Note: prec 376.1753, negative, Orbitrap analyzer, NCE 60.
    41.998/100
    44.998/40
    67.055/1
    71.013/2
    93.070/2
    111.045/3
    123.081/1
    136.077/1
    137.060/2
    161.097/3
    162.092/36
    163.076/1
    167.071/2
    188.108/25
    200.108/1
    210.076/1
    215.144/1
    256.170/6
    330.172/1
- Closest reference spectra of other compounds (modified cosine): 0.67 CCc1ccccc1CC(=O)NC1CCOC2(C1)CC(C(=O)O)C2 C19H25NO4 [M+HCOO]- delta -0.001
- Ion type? [M+HCOO]-
- Calc. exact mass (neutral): 331.1784
- Predicted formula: C19H25NO4
- Parent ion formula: C20H26NO6-
- Interpreted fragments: 256.170 C17H22NO-, 188.108 C12H14NO-, 162.092 C10H12NO-, 44.998 CHO2-, 41.998 CNO-
- Exam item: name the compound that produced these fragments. 8-[2-(propan-2-yl)benzamido]-5-oxaspiro[3.5]nonane-2-carboxylic acid
- Write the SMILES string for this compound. CC(C)c1ccccc1C(=O)NC1CCOC2(C1)CC(C(=O)O)C2
